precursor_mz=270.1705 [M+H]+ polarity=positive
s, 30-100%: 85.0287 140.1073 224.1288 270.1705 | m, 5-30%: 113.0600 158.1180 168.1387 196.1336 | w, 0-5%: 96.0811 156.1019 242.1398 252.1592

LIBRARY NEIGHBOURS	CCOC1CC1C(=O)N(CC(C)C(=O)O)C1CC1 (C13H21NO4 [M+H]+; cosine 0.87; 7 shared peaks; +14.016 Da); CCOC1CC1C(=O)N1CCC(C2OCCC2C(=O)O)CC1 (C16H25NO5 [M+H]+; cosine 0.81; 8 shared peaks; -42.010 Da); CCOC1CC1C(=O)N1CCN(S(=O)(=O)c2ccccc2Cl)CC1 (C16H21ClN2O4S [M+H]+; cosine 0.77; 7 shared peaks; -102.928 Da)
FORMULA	C14H23NO4
FRAGMENTS	224.1288 C12H18NO3+, 196.1336 C11H18NO2+, 158.1180 C8H16NO2+, 140.1073 C8H14NO+, 85.0287 C4H5O2+
RDBE	4
SMILES	C1CCN(C(=O)C2CC2OCC)CC1CCC(=O)O
INSTRUMENT	Bruker timsTOF Pro 2
COLLISION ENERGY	20 eV
CCS	161.9
